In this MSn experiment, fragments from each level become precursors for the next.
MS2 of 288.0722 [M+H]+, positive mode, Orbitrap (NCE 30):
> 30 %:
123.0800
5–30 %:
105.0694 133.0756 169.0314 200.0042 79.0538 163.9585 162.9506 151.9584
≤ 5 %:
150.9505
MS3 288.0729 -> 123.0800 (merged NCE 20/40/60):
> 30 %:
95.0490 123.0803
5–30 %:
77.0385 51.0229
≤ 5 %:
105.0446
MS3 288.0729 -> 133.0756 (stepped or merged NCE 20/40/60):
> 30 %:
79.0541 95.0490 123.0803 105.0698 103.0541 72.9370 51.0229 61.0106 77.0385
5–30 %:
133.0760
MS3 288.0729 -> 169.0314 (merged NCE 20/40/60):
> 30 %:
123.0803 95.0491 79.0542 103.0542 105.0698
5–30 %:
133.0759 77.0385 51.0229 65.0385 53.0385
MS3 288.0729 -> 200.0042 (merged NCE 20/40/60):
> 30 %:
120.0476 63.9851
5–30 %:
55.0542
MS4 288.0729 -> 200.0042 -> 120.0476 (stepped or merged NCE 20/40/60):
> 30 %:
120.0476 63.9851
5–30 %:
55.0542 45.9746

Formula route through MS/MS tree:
C12H18NO3S2+ -(C4H9NOS)-> C8H9O2S+
FORMULA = C12H17NO3S2
SMILES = CCc1cccc(S(=O)(=O)N=S2(=O)CCCC2)c1
